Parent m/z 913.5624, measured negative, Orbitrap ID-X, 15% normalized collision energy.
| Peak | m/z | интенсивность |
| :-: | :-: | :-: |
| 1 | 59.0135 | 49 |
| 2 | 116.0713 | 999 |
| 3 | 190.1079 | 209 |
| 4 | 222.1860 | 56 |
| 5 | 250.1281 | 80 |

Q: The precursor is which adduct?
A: [M+HCOO]-
Q: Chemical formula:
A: C46H80N2O13
Q: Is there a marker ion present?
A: 59.0135 = acetate or sugar cross-ring ion
Q: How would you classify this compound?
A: Organic oxygen compounds > Organooxygen compounds > Carbohydrates and carbohydrate conjugates
Q: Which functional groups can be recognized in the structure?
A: lactone; ketone; alcohol; methoxy; tertiary amine; piperidine
Q: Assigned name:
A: Tilmicosin
Q: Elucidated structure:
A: C1(=O)CC(O)C(C)C(OC2OC(C)C(O)C(N(C)C)C2O)C(CCN2CC(C)CC(C)C2)CC(C)C(=O)C=CC(C)=CC(COC2OC(C)C(O)C(OC)C2OC)C(CC)O1
